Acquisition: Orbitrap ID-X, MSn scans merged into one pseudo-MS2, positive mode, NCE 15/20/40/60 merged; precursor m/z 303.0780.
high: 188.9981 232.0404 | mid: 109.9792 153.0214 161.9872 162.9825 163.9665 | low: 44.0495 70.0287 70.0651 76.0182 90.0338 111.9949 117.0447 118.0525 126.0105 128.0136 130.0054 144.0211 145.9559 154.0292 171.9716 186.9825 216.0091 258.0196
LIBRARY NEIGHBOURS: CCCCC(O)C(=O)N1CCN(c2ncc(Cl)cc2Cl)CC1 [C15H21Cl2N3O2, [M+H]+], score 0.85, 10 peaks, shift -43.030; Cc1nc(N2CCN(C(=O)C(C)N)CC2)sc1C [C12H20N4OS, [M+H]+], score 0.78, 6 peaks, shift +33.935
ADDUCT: [M+H]+
NEUTRAL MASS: 302.0701
FORMULA: C12H16Cl2N4O
FRAGMENTS: 232.0404 C9H12Cl2N3+, 188.9981 C7H7Cl2N2+, 186.9825 C7H5Cl2N2+, 162.9825 C5H5Cl2N2+, 153.0214 C7H6ClN2+, 145.9559 C5H2Cl2N+, 109.9792 C5HClN+, 44.0495 C2H6N+
GROUPS: urea; pyridine; piperazine; aryl chloride
SMILES: CCNC(=O)N1CCN(c2ncc(Cl)cc2Cl)CC1
